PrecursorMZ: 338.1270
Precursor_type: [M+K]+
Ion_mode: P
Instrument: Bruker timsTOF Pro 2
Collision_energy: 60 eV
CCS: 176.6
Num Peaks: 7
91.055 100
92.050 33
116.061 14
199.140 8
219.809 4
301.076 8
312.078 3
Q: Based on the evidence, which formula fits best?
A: C17H21N3O2
Q: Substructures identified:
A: amide; methoxy; benzene ring; piperidine; pyrazole
Q: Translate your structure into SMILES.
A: COc1ccccc1CC1CCCN(C(=O)c2cc[nH]n2)C1
